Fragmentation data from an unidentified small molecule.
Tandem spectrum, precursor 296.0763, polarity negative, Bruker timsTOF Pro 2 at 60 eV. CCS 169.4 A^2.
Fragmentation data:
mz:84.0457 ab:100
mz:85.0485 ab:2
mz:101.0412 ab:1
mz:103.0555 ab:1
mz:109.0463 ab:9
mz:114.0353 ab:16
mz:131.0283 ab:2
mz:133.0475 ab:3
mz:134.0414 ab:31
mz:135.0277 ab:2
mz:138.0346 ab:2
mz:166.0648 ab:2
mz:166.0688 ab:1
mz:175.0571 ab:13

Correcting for [M-H]-, the parent compound comes out at 296.0763 + 1.0073 = 297.0836 Da.
38 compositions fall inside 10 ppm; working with C14H16FNO3S (+0.3 ppm; RDBE 7).
Proposed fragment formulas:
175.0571 C11H8FO-, loss of C3H7NO2S
134.0414 C8H5FN-, loss of C6H10O3S
114.0353 C8H4N-, loss of C6H11FO3S
109.0463 C7H6F-, loss of C7H9NO3S
84.0457 C4H6NO-, loss of C10H9FO2S
Best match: CSCc1cc(F)ccc1CNC(=O)C1(C(=O)O)CC1 [C14H16FNO3S]
